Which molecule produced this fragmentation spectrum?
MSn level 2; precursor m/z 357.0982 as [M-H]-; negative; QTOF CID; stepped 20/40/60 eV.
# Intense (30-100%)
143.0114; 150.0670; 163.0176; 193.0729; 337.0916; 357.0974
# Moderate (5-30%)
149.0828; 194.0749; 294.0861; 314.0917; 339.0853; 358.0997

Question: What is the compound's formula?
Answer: C15H14F4N4O2
Question: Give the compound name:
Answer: 4-[2-fluoro-3-(trifluoromethyl)benzamido]-3-(propan-2-yl)-1H-pyrazole-5-carboxamide
Question: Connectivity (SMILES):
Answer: CC(C)c1n[nH]c(C(N)=O)c1NC(=O)c1cccc(C(F)(F)F)c1F
